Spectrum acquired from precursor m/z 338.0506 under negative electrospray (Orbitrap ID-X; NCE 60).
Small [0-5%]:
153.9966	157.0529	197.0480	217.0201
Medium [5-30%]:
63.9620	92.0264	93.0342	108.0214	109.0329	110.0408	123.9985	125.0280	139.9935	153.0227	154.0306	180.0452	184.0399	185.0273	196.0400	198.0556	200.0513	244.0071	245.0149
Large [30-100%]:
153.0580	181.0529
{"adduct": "[M-H]-", "neutral_mass": "339.0577", "candidate_formulas": "C15H14FNO5S (+0.6 ppm), C9H12F6N3O2P (+2.2 ppm), C10H21Cl2FNO4P (+2.8 ppm); 49 CHNOPSFCl formulas within 5 ppm", "formula": "C15H14FNO5S", "fragments": "245.0149 C12H7NO3S-; 110.0408 C6H5FN-; 92.0264 C6H4O-", "rdbe": "9", "smiles": "CCOc1cccc(S(=O)(=O)Nc2ccc(C(=O)O)cc2F)c1"}
